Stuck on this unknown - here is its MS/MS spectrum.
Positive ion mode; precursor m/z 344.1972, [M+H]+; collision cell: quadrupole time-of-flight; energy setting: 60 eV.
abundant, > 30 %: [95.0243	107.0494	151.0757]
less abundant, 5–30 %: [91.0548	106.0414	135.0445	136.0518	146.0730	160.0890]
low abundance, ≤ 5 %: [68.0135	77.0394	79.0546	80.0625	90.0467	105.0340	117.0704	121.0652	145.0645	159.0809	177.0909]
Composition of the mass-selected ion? C19H26N3O3+. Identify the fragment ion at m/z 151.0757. C9H11O2+. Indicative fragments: 107.0494 = hydroxybenzyl, 91.0548 = benzyl/tropylium, 77.0394 = phenyl. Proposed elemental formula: C19H25N3O3. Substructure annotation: amide, methoxy, benzene ring, piperidine, imidazole. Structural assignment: C(CC1CCCCN1C(=O)c1cnc[nH]1)c1ccc(OC)c(OC)c1.
